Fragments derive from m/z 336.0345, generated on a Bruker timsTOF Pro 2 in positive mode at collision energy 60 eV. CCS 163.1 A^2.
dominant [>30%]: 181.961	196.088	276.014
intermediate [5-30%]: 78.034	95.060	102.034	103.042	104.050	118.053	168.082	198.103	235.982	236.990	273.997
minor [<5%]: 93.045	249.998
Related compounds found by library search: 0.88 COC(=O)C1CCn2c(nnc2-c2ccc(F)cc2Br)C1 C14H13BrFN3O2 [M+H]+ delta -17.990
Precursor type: [M+H]+
Q: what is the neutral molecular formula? C14H14BrN3O2
Precursor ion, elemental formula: C14H15BrN3O2+
Putative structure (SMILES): COC(=O)C1CCn2c(nnc2-c2ccccc2Br)C1
